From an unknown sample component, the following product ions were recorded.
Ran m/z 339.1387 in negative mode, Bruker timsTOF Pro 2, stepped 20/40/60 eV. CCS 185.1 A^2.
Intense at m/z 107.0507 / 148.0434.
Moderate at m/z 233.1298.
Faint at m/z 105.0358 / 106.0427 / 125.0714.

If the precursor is [M-H]-, then M = 339.1387 + 1.0073 = 340.1460 Da.
Mass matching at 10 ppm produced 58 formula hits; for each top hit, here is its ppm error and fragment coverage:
C14H18F2N6O2 +0.1 ppm, 100%
C16H24N2O4S +0.9 ppm, 100%
C9H19ClF2N10 +2.7 ppm, 100%
C11H19F3N6O3 -3.2 ppm, 100%
C17H17FN6O +3.5 ppm, 100%
Both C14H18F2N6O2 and C16H24N2O4S rationalize the MS/MS pattern to the same extent, and the correct formula is C16H24N2O4S (+0.9 ppm, RDBE 6).
Annotated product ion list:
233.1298 C13H17N2O2-, loss of C3H6O2S
148.0434 C5H10NO2S-, loss of C11H13NO2
125.0714 C6H9N2O-, loss of C10H14O3S
107.0507 C7H7O-, loss of C9H16N2O3S
Substructure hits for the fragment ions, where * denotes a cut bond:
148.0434 *N1CCS(=O)(=O)CC1C
107.0507 *Oc1ccc(C)cc1
Conclusion: 3-methyl-N-[2-(4-methylphenoxy)propyl]-1,1-dioxo-1lambda6-thiomorpholine-4-carboxamide, C16H24N2O4S, Cc1ccc(OC(C)CNC(=O)N2CCS(=O)(=O)CC2C)cc1.
